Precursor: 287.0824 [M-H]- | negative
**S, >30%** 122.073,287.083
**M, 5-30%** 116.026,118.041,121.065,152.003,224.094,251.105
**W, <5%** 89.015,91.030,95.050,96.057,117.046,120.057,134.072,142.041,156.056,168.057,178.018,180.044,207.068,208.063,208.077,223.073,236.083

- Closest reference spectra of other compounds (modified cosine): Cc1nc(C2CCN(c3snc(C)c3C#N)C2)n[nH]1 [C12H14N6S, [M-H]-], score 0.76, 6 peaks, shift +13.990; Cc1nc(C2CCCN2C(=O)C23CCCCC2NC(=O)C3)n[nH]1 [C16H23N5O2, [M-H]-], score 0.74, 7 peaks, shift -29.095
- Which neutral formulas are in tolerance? C8H10F2N8O2 (+0.7 ppm), C13H13ClN6 (+2.3 ppm), C15H13FN2O3 (-4.7 ppm), C12H14F2N2O4 (-8.6 ppm); 46 CHNOPSFCl formulas within 10 ppm
- What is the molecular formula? C13H13ClN6
- What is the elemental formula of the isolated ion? C13H12ClN6-
- Mass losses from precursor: ClH (hydrogen chloride) to 251.105
- Structure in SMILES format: Cc1nc(C2CCN(c3ncc(C#N)cc3Cl)C2)n[nH]1
- Instrument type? Bruker timsTOF Pro 2
- CE: 20/40/60 eV combined
- CCS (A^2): 170.5
